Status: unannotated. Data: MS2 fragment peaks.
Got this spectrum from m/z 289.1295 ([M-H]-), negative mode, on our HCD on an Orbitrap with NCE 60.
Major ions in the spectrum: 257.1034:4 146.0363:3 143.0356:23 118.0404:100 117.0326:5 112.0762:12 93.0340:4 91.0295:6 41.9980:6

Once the [M-H]- adduct is accounted for, M = 289.1295 + 1.0073 = 290.1368 Da.
Tolerance 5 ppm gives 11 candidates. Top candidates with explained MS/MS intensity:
C8H19N8O2P -0.3 ppm, 82%
C14H18N4O3 -3.8 ppm, 100%
C12H17F3N4O +4.6 ppm, 82%
C14H18N4O3 was retained as the molecular formula: -3.8 ppm, RDBE 8, best fragment agreement.
Here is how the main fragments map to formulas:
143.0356 C7H3N4-, loss of C7H14O3
118.0404 C6H4N3-, loss of C8H13NO3
117.0326 C6H3N3-, loss of C8H14NO3
112.0762 C6H10NO-, loss of C8H7N3O2
41.9980 CNO-, loss of C13H17N3O2; cyanate
Annotation: C(CNC(=O)c1ccnc2nc[nH]c12)C(C)(C)C(=O)OC, C14H18N4O3
